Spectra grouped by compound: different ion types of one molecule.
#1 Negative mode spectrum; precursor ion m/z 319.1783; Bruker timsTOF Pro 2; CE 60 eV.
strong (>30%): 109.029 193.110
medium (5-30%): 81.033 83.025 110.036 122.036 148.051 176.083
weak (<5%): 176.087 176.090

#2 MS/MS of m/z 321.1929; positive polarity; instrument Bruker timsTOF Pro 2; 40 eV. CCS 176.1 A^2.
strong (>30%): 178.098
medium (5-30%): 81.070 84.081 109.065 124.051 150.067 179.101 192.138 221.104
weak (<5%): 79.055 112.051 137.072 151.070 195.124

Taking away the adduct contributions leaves 320.1856 from 319.1783 as [M-H]-, 320.1856 from 321.1929 as [M+H]+.
1. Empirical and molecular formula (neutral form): C16H24N4O3
2. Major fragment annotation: from the [M+H]+ precursor, 192.138 C12H18NO+; 178.098 C9H12N3O+; 150.067 C7H8N3O+; 124.051 C5H6N3O+; 81.070 C6H9+
3. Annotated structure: O=C(CC1(O)CCCC1)NC1CCCN(c2ncc[nH]c2=O)C1
